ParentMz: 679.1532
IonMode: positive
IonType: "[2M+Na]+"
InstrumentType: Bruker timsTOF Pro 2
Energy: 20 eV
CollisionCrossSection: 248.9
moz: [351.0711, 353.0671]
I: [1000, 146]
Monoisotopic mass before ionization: 328.0816
From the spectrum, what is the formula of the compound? C16H16N4S2
Which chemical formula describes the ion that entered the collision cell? C32H32N8NaS4+
Which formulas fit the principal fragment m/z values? 351.0711 C16H16N4NaS2+
